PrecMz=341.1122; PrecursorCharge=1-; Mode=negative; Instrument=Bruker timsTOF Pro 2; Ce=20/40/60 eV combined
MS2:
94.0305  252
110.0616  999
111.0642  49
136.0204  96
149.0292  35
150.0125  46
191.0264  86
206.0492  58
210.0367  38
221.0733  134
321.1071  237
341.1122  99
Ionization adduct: [M-H]-. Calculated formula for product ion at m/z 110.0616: C6H8NO-. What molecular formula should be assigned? C16H17F3N2O3. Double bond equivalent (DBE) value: 8. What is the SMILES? c1(CN(C)C(=O)NC(c2ccc(OC)c(F)c2)C(F)F)ccco1.
